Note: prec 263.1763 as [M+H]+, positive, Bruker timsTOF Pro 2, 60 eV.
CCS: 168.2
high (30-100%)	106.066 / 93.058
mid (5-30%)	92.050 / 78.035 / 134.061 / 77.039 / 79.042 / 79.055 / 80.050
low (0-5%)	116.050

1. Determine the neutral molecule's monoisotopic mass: 262.1681
2. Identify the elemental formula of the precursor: C15H23N2O2+
3. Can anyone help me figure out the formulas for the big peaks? 134.061 C8H8NO+, 106.066 C7H8N+, 93.058 C6H7N+, 92.050 C6H6N+, 79.055 C6H7+, 79.042 C5H5N+, 78.035 C5H4N+, 77.039 C6H5+
4. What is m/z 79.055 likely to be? C6H7+
5. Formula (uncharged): C15H22N2O2
6. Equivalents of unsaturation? 6
7. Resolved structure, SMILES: CCC1(C)CN(C(=O)CCc2cccnc2)CCO1
8. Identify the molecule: 1-(2-ethyl-2-methylmorpholin-4-yl)-3-(pyridin-3-yl)propan-1-one
